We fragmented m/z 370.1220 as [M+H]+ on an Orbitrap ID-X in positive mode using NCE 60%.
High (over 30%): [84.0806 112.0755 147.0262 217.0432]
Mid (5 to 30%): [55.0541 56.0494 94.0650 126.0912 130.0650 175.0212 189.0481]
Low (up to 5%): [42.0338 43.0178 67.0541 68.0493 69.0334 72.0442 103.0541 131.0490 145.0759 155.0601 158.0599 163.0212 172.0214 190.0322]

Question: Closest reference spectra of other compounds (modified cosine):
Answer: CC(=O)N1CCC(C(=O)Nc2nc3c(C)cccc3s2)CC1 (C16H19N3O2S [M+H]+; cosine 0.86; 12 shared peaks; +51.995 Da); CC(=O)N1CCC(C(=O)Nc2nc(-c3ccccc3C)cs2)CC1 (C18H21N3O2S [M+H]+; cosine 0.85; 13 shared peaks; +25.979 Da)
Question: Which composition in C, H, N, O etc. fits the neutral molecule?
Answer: C19H19N3O3S
Question: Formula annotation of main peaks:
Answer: 217.0432 C11H9N2OS+, 189.0481 C10H9N2S+, 126.0912 C7H12NO+, 112.0755 C6H10NO+, 94.0650 C6H8N+, 84.0806 C5H10N+, 56.0494 C3H6N+, 55.0541 C4H7+
Question: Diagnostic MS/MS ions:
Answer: 84.0806 = tetrahydropyridinium (piperidine type)
Question: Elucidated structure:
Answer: CC(=O)N1CCC(C(=O)Nc2nc(-c3cc4ccccc4o3)cs2)CC1
